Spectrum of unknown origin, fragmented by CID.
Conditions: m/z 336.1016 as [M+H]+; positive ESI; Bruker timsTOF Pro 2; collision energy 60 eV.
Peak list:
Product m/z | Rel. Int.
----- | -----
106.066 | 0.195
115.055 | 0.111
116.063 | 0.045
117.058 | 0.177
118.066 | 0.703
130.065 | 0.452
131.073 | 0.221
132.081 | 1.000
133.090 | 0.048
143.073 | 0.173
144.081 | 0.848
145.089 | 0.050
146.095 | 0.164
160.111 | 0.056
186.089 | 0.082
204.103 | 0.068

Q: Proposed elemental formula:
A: C15H17N3O4S
Q: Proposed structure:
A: O=C(O)CCC1Cc2ccccc2N(S(=O)(=O)c2c[nH]cn2)C1
